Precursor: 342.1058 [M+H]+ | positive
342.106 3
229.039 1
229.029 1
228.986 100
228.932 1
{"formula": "C16H24BrNO2", "fragments": "228.986 C9H10BrO2+", "groups": "methoxy, secondary amine, benzene ring, aryl bromide", "smiles": "N(Cc1cc(Br)c(OC)cc1OC)C1CCCCCC1", "name": "N-(5-bromo-2,4-dimethoxybenzyl)cycloheptanamine", "instrument": "Orbitrap ID-X", "collision_energy": "NCE 15"}
